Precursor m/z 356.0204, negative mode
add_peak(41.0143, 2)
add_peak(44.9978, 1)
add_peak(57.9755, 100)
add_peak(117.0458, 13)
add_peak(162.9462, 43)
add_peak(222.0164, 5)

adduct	[M+HCOO]-
formula	C12H13N3OS3
fragments	162.9462 C3H3N2S3-
groups	amide, thioether, benzene ring
smiles	c1ccc(NC(=O)CCSc2nc(SC)ns2)cc1
name	3-{[3-(methylsulfanyl)-1,2,4-thiadiazol-5-yl]sulfanyl}-N-phenylpropanamide
instrument	Orbitrap ID-X, MSn scans merged into one pseudo-MS2
collision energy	NCE 15/20/40/60 merged
